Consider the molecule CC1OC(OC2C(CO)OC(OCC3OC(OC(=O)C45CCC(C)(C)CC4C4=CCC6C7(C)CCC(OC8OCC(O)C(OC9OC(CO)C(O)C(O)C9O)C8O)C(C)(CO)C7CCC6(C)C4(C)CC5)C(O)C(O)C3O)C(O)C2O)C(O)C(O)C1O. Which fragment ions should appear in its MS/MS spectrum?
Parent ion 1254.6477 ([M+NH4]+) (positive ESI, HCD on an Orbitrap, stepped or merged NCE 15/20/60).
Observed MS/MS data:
129.0544 = 63.0 <C6H9O3+> / 273.0964 = 42.8 <C12H17O7+> / 279.1083 = 73.1 <C11H19O8+> / 295.1040 = 51.3 / 309.1184 = 95.9 <C12H21O9+> / 437.3412 = 63.3 / 455.3535 = 100.0
